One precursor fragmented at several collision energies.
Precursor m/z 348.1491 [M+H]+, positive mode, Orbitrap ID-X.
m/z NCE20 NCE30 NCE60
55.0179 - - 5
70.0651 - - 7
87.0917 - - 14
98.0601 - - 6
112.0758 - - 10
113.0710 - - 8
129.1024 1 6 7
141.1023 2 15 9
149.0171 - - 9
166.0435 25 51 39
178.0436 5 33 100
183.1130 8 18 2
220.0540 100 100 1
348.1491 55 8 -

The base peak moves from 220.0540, C10H10N3OS+, at the lowest energy to 178.0436, C8H8N3S+, at the highest.
{"fragments": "220.0540 C10H10N3OS+; 183.1130 C9H15N2O2+; 178.0436 C8H8N3S+; 166.0435 C7H8N3S+; 141.1023 C7H13N2O+; 87.0917 C4H11N2+", "formula": "C16H21N5O2S", "smiles": "CC(=O)N1CCN(C(=O)CCNc2ncnc3scc(C)c23)CC1"}
